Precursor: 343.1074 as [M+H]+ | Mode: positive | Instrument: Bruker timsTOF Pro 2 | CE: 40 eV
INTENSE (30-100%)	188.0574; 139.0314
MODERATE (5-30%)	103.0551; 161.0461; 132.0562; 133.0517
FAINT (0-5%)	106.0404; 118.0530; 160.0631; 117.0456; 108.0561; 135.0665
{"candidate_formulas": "C16H15ClN6O (+1.6 ppm), C15H19ClN2O5 (+5.5 ppm), C10H20Cl2N6O3 (+8.0 ppm), C14H22F3O2PS (-8.5 ppm); 90 CHNOPSFCl formulas within 10 ppm", "formula": "C16H15ClN6O", "groups": "urea; benzene ring; pyrazole; pyrimidine; aryl chloride", "name": "1-[1-(4-chlorophenyl)ethyl]-3-[1-(pyrimidin-2-yl)-1H-pyrazol-4-yl]urea", "smiles": "CC(NC(=O)Nc1cnn(-c2ncccn2)c1)c1ccc(Cl)cc1"}
